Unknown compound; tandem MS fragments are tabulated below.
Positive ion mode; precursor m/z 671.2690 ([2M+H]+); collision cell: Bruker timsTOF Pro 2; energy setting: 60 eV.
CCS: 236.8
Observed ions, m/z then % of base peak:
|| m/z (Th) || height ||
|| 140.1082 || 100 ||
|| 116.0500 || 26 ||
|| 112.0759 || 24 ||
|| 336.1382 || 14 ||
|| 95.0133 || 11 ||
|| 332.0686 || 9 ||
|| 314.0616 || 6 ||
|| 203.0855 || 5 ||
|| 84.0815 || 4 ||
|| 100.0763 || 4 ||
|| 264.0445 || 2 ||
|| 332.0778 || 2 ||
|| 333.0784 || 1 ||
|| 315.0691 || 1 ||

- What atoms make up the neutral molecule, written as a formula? C16H21N3O3S
- Tentative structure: N#Cc1cccc(CS(=O)(=O)NCCCN2CCCCC2=O)c1
